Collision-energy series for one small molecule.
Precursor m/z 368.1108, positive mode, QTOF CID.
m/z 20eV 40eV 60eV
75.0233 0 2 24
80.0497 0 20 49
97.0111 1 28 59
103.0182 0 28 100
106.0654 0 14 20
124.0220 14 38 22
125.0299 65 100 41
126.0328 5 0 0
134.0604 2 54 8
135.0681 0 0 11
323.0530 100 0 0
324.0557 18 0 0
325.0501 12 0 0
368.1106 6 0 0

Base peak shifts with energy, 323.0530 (C14H15N2O3S2+) first, then 103.0182 (C7H3O+) at the top of the ramp.
Q: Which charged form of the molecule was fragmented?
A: [M+H]+
Q: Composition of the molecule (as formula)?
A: C16H21N3O3S2
Q: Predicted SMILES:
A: CNC(=O)c1ccc(S(=O)(=O)NCC(c2cccs2)N(C)C)cc1
